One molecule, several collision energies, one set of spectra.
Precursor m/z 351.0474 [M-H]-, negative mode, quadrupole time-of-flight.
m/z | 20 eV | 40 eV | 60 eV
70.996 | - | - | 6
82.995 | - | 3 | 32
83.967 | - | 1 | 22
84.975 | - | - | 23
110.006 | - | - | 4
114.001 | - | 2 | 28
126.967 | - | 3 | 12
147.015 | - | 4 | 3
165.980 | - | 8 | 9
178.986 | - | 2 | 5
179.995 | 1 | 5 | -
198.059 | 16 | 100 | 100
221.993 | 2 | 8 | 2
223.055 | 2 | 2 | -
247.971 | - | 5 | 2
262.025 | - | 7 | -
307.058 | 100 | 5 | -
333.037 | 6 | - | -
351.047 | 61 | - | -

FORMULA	C15H16N2O4S2
SMILES	O=C(O)CN(C(=O)c1csc(-c2cccs2)n1)C1CCOCC1
